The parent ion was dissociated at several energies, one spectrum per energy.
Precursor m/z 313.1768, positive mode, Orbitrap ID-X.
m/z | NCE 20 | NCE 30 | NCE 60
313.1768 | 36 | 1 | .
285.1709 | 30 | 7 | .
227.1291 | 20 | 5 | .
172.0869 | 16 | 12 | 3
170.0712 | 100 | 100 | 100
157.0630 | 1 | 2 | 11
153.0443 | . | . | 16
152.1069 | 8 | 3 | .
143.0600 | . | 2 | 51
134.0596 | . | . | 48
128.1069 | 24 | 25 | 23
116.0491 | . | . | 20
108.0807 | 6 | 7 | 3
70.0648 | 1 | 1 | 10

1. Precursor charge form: [M+H]+
2. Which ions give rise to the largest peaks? 128.1069 C7H14NO+, 70.0648 C4H8N+
3. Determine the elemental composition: C16H20N6O
4. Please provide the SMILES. CC1CN(Cc2cn(-c3ccc4nc[nH]c4c3)nn2)CC(C)O1
